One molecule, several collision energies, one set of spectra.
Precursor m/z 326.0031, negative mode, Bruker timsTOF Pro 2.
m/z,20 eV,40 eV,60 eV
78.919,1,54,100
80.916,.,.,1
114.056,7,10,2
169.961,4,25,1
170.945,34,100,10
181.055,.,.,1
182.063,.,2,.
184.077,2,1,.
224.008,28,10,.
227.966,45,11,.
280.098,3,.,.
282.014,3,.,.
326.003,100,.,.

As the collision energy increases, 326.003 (C13H13BrNO4-) gives way to 78.919 (Br-) as the dominant ion.
What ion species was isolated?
[M-H]-
For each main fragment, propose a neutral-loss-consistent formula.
227.966 C8H7BrNO2-; 224.008 C10H11BrN-; 170.945 C6H4BrO-; 78.919 Br-
Which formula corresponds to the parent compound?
C13H14BrNO4
Inferred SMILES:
O=C(O)C1CCN(C(=O)COc2cccc(Br)c2)C1
